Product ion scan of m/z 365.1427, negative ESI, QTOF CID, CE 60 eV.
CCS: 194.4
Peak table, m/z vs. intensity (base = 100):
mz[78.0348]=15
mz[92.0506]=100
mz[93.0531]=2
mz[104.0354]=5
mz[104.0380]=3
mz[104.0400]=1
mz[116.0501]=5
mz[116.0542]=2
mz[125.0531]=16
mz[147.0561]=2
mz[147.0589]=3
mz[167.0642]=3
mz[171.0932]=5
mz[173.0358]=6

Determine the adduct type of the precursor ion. [M-H]-. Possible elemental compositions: C14H24ClF5N2O (+0.7 ppm), C13H24F5N2O2P (+1.1 ppm), C20H19FN4O2 (+2.1 ppm); 89 CHNOPSFCl formulas within 10 ppm. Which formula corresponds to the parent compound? C20H19FN4O2. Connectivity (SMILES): CCc1c(C(=O)Nc2ccc(F)c(NC(C)=O)c2)cnn1-c1ccccc1. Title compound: N-(3-acetamido-4-fluorophenyl)-5-ethyl-1-phenyl-1H-pyrazole-4-carboxamide.
